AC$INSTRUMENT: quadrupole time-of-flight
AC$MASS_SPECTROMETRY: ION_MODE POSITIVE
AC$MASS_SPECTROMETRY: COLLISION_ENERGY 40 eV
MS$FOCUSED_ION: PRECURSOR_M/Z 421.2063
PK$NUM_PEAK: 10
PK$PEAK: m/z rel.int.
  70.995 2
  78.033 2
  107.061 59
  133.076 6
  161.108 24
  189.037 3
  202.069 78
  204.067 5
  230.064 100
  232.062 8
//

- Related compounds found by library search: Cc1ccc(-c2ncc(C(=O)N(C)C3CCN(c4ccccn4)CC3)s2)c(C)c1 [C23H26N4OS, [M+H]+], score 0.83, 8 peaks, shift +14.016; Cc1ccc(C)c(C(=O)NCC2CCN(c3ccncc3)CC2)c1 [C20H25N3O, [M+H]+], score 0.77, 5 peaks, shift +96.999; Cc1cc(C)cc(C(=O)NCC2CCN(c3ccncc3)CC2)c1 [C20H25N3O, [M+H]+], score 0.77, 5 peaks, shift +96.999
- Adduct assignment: [M+H]+
- What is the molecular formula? C24H28N4OS
- Give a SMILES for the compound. c1(-c2ccc(C)cc2C)nc(C)c(C(=O)N(C)C2CCN(c3ccccn3)CC2)s1
- Structure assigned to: 2-(2,4-dimethylphenyl)-N,4-dimethyl-N-[1-(pyridin-2-yl)piperidin-4-yl]-1,3-thiazole-5-carboxamide
